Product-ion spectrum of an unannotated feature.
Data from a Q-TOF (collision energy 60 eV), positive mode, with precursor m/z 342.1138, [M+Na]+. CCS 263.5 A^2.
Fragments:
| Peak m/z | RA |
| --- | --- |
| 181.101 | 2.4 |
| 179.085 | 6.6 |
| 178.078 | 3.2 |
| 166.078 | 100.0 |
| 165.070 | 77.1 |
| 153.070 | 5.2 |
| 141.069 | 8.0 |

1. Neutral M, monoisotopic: 319.1242
2. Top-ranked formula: C17H21NO3S
3. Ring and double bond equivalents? 8
4. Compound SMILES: COCCS(=O)(=O)NC(c1ccccc1)c1ccc(C)cc1
